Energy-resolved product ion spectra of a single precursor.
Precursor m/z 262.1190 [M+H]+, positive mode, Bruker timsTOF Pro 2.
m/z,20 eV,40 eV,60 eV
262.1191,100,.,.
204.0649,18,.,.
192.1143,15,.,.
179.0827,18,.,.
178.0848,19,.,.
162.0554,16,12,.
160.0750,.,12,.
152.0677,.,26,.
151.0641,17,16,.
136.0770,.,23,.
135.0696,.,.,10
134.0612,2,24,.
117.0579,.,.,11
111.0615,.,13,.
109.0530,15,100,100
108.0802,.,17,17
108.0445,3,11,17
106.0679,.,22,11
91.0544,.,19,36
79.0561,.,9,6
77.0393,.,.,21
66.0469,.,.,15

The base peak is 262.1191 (C13H16N3O3+) when the collision energy is low and 109.0530 (C6H7NO+) when it is high.
1. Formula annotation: C13H15N3O3
2. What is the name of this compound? N-{4-[1-(3-methyl-1,2,4-oxadiazol-5-yl)ethoxy]phenyl}acetamide
3. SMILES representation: CC(=O)Nc1ccc(OC(C)c2nc(C)no2)cc1
